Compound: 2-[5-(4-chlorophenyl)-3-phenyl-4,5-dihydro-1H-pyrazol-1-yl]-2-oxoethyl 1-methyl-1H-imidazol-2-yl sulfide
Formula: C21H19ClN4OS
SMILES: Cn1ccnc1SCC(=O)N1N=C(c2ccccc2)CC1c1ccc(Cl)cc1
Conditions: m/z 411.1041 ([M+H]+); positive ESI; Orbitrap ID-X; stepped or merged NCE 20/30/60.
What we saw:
low (<5%): [95.060, 83.060 [C4H7N2+], 82.052 [C4H6N2+]]
mid (5-30%): [411.105 [C21H20ClN4OS+], 113.017 [C4H5N2S+]]
high (>30%): [155.027 [C6H7N2OS+], 127.032 [C5H7N2S+]]
